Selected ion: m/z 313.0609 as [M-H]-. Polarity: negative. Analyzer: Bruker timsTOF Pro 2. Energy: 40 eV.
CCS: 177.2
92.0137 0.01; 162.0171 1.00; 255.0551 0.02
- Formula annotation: C14H10F4N2O2
- Please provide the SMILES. c1(C(F)(F)F)cccc(OCC(=O)Nc2cccc(F)c2)n1
- Substance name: N-(3-fluorophenyl)-2-{[6-(trifluoromethyl)pyridin-2-yl]oxy}acetamide
